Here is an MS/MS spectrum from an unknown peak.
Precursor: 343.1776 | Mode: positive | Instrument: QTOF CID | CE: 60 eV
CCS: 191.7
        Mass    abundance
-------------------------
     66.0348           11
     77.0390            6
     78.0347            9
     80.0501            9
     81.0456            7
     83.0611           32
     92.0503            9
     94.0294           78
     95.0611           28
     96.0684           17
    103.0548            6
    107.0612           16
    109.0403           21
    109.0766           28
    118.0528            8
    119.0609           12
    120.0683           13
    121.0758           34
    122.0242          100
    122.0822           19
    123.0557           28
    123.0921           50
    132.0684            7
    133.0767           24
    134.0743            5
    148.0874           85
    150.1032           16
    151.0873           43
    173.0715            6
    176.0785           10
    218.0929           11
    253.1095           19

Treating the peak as [M+H]+ leaves a neutral of 343.1776 - 1.0073 = 342.1703 Da.
Only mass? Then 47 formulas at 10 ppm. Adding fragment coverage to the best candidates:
C18H22N4O3 +3.3 ppm, 99%
C13H23ClN8O +5.8 ppm, 95%
C12H23N8O2P +6.3 ppm, 98%
C11H19FN10O2 +7.8 ppm, 98%
Fragment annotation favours C18H22N4O3, with a +3.3 ppm error and RDBE of 10.
Main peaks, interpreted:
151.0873 C8H11N2O+, loss of C10H12N2O2
148.0874 C8H10N3+, loss of C10H13NO3
123.0921 C7H11N2+, loss of C11H12N2O3
122.0242 C6H4NO2+, loss of C12H19N3O
94.0294 C5H4NO+, loss of C13H19N3O2
Parts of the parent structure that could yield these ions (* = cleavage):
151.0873 *C1CCOC1c1nccn1C
122.0242 *Oc1cc(C(*)=O)ccn1
94.0294 *Oc1cc(*)ccn1
Pretty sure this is c1cnc(OC2CCC2)cc1C(=O)NC1CCOC1c1nccn1C - formula checks out as C18H22N4O3.
Note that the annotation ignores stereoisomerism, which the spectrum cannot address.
